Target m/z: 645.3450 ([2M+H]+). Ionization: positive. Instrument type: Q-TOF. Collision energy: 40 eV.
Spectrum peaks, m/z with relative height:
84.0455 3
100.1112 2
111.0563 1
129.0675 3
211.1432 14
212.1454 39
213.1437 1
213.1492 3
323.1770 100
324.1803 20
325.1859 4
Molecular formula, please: C17H23FN2O3. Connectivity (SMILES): C(COc1ccccc1F)(NC(=O)C1CCC(=O)N1)C(C)(C)C. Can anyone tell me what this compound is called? N-[1-(2-fluorophenoxy)-3,3-dimethylbutan-2-yl]-5-oxopyrrolidine-2-carboxamide.
